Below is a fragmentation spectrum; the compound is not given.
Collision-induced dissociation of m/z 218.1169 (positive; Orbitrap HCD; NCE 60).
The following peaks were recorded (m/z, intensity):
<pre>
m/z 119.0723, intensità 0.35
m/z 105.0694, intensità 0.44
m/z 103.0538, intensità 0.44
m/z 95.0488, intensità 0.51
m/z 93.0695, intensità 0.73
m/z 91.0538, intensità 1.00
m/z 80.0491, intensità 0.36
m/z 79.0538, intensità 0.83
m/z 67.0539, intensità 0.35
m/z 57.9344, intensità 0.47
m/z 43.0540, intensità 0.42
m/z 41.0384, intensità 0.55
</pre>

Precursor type [M+H-H2O]+; M(neutral) = 218.1169 + 17.0033 = 235.1202 Da.
5 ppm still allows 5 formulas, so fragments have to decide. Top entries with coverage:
C8H18ClN5O +0.9 ppm, 50%
C7H18N5O2P +1.6 ppm, 87%
C13H17NO3 -2.8 ppm, 93%
C6H14FN7O2 +3.8 ppm, 93%
Coverage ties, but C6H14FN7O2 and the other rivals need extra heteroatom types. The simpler C13H17NO3 is right (-2.8 ppm; RDBE 6).
Explained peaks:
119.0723 C8H9N+, loss of C5H7O2
80.0491 C5H6N+, loss of C8H10O2
67.0539 C5H7+, loss of C8H9NO2
43.0540 C3H7+, loss of C10H9NO2
41.0384 C3H5+, loss of C10H11NO2
Everything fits [nH]1c2c(cc(C(=O)O)c1=O)CC(C(C)C)CC2, a C13H17NO3 molecule.
